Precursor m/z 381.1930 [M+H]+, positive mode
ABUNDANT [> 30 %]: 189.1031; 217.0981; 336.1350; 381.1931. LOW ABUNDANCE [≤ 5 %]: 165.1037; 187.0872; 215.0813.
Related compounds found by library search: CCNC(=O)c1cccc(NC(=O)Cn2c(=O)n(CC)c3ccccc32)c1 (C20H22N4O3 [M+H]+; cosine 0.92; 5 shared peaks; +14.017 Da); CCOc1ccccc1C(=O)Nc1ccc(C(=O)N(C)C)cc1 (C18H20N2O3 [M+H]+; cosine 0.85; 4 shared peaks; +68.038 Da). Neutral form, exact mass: 380.1848. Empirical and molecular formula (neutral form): C21H24N4O3. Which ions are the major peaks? 336.1350 C19H18N3O3+; 217.0981 C12H13N2O2+; 215.0813 C12H11N2O2+; 189.1031 C11H13N2O+; 187.0872 C11H11N2O+. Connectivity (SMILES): CCCn1c(=O)n(CC(=O)Nc2cccc(C(=O)N(C)C)c2)c2ccccc21. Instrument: Bruker timsTOF Pro 2. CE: 20 eV. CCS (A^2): 185.3.
